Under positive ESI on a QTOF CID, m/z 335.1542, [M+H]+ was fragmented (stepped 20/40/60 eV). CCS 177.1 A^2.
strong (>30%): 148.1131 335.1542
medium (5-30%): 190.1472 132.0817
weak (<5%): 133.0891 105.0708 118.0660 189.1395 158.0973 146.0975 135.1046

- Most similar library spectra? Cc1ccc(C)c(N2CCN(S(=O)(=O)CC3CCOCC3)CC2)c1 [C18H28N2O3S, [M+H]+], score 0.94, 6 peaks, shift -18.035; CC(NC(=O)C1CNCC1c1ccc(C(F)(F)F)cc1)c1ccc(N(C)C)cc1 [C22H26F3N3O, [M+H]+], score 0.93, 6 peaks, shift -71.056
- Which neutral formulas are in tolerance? C16H22N4O2S (+1.7 ppm), C21H19FN2O (-3.6 ppm), C15H27ClN2O2S (-3.8 ppm); 55 CHNOPSFCl formulas within 10 ppm
- Best-fit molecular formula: C16H22N4O2S
- Which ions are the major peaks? 190.1472 C12H18N2+; 148.1131 C10H14N+; 132.0817 C9H10N+
- Calculate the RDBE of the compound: 8
- Does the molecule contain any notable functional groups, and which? aniline nitrogen, sulfonamide, benzene ring, piperazine, pyrazole
- Write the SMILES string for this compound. Cc1ccc(C)c(N2CCN(S(=O)(=O)c3ccnn3C)CC2)c1
